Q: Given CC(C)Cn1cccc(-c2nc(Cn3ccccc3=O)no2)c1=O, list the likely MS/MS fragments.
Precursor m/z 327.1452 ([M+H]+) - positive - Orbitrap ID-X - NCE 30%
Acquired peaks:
+++ above 30% of base peak	196.097 96.044 [C5H6NO+] 177.102 121.039
++ 5-30%	140.034 80.049 [C5H6N+] 108.044 [C6H6NO+] 178.086 122.023 57.070 [C4H9+] 151.050 205.097
